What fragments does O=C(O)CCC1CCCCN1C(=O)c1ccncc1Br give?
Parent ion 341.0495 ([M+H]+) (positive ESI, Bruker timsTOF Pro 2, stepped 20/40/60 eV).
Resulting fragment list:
79.0419 (189, C5H5N+), 138.0919 (289, C8H12NO+), 157.9604 (955, C5H5BrN+), 183.9396 (525, C6H3BrNO+), 341.0505 (999, C14H18BrN2O3+)
